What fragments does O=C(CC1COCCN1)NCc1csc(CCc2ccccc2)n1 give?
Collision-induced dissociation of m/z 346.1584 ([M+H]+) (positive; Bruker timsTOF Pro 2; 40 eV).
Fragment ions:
[70.9953,3], [86.0603,24], [161.0422,2], [168.0814,5], [169.0884,4], [202.0691,100], [204.0664,6], [219.0948,3], [245.9744,10], [261.1049,3].
Ion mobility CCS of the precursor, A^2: 172.9
